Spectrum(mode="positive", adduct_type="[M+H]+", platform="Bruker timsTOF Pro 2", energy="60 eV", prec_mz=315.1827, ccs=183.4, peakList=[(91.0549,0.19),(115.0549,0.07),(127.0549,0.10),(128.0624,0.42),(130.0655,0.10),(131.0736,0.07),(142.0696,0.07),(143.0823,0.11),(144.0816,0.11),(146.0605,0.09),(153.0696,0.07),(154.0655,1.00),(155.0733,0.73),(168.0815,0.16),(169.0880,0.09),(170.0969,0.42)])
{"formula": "C17H22N4O2", "smiles": "c1(N2CCCC2)ccc(C)cc1C(=O)Nc1cc(CO)nn1C"}
